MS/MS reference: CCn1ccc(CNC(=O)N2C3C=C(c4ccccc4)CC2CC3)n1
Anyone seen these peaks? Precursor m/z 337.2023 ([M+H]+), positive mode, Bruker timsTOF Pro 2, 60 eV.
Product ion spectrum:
167.086 3 C13H11+
165.071 3 C13H9+
154.078 11 C12H10+
153.070 6 C12H9+
152.063 5 C12H8+
143.086 2 C11H11+
141.070 20 C11H9+
129.070 7 C10H9+
128.063 16 C10H8+
127.055 4 C10H7+
115.055 6 C9H7+
109.077 40 C6H9N2+
105.071 4 C8H9+
91.055 100 C7H7+
81.046 36 C4H5N2+
